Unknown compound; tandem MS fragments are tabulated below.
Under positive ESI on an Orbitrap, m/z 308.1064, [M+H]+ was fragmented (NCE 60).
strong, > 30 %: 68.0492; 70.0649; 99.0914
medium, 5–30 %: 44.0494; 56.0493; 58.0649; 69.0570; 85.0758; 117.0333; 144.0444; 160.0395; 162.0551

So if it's [M+H]+, the molecule itself is 308.1064 - 1.0073 = 307.0991 Da.
Filtering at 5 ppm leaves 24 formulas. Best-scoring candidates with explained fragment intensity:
C14H17N3O3S +0.2 ppm, 100%
C12H11F2N7O -0.6 ppm, 91%
C8H18N7O2PS +3.6 ppm, 100%
C9H12F3N7O2 -4.3 ppm, 90%
Parsimony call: C14H17N3O3S (+0.2 ppm, RDBE 8) beats C8H18N7O2PS, which covers the fragments equally but needs more heteroatom kinds.
Breaking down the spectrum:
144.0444 C9H6NO+, loss of C5H12N2O2S
99.0914 C5H11N2+, loss of C9H7NO3S
85.0758 C4H9N2+, loss of C10H9NO3S
70.0649 C4H8N+, loss of C10H10N2O3S
68.0492 C4H6N+, loss of C10H12N2O3S
58.0649 C3H8N+, loss of C11H10N2O3S
44.0494 C2H6N+, loss of C12H12N2O3S
Interpreted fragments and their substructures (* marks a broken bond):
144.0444 *c1cccc2c(=O)[nH]ccc12
99.0914 *N1CCCNCC1
Here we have Hydroxyfasudil, C14H17N3O3S, whose SMILES is O=c1[nH]ccc2c(S(=O)(=O)N3CCCNCC3)cccc12.
